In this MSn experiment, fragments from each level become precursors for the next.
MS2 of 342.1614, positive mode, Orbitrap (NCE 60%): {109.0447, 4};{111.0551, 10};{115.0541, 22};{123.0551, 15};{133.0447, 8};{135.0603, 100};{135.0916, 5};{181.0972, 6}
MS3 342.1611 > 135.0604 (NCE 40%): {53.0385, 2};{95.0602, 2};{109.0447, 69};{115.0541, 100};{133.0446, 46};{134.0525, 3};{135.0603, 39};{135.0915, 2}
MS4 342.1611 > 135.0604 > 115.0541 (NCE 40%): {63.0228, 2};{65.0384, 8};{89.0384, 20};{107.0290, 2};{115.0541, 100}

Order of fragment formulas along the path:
C19H21FN3O2+ -(C10H13N3O2)-> C9H8F+ -(FH)-> C9H7+
1. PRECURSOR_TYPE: [M+H]+
2. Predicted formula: C19H20FN3O2
3. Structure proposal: Cc1ccc(=O)n(CC2CN(C(=O)C3(c4ccc(F)cc4)CC3)C2)n1
